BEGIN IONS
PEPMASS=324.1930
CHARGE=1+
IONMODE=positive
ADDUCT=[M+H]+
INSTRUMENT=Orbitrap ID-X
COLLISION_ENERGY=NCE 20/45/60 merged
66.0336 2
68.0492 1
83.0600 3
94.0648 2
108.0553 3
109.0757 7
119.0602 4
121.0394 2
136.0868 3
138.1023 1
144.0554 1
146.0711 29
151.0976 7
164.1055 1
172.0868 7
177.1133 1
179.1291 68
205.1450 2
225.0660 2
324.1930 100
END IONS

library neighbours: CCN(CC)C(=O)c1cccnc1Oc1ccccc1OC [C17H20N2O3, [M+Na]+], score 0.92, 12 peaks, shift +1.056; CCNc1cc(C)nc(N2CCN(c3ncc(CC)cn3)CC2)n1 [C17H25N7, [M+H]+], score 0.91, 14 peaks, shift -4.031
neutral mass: 323.1858
formula: C17H21N7
precursor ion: C17H22N7+
fragments: 179.1291 C9H15N4+, 151.0976 C7H11N4+, 146.0711 C8H8N3+
rdbe: 11
smiles: CCNc1cc(C)nc(N2CCN(c3cc(C#N)ccn3)CC2)n1
